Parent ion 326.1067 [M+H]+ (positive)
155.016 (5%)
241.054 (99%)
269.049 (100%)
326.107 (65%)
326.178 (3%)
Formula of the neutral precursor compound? C16H15N5OS. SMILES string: c1ccnc(-c2nc(NCC(=O)NC3CC3)c3ccsc3n2)c1. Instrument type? Orbitrap ID-X. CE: NCE 20.
